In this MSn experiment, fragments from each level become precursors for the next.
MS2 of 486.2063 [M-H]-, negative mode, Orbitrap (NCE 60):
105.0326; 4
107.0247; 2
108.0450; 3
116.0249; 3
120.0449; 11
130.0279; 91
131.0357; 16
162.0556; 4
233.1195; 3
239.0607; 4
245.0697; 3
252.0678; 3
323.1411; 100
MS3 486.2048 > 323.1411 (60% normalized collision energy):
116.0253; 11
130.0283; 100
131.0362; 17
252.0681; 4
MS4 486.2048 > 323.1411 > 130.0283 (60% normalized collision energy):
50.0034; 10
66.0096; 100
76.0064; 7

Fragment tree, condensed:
C26H25FN7O2- -(C9H9NO2)-> C17H16FN6- -(C11H14FN2)-> C6H2N4-
formula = C26H26FN7O2
smiles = C=CC(=O)Nc1cccc(Oc2nc(Nc3ccc(N4CCN(C)CC4)c(F)c3)nc3[nH]ccc23)c1
name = Avitinib
